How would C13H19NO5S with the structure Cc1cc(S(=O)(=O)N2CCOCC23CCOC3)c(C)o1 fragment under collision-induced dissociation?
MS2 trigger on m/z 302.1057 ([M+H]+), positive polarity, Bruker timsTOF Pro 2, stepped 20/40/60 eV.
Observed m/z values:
67.0546 → 24 "C5H7+"
82.0656 → 34 "C5H8N+"
83.0497 → 1000 "C5H7O+"
95.0497 → 57 "C6H7O+"
98.0605 → 99 "C5H8NO+"
111.0445 → 260 "C6H7O2+"
126.0918 → 186 "C7H12NO+"
138.0919 → 25
156.1025 → 31
159.0114 → 416 "C6H7O3S+"
168.1022 → 23
202.0535 → 412 "C8H12NO3S+"
232.0644 → 29 "C9H14NO4S+"
238.1440 → 37
274.0749 → 48 "C11H16NO5S+"
302.1057 → 80 "C13H20NO5S+"
CCS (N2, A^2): 160.4
